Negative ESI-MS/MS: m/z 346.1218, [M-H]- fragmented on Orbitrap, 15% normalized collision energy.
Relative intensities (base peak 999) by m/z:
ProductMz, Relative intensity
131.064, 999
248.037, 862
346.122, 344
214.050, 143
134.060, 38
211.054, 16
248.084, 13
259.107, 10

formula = C17H21N3O3S
smiles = CCN=C1SC(CC(=O)Nc2ccc(C(C)=O)cc2)C(=O)N1CC
